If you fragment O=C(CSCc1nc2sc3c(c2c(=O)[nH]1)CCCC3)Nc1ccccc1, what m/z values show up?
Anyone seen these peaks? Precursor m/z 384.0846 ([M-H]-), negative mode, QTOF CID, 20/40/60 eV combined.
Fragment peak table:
```text
(384.086 0.63) <C19H18N3O2S2->
(350.097 0.08)
(291.027 0.03) <C13H11N2O2S2->
(249.017 0.04) <C11H9N2OS2->
(219.060 0.14) <C11H11N2OS->
(206.028 0.19)
(177.050 0.45) <C9H9N2S->
(176.041 0.05) <C9H8N2S->
(172.040 0.02)
(164.018 0.22) <C8H6NOS->
(150.039 1.00) <C8H8NS->
(149.031 0.03) <C8H7NS->
(136.022 0.04) <C7H6NS->
(131.038 0.04)
(122.007 0.02)
(86.992 0.11) <C3H3OS->
```
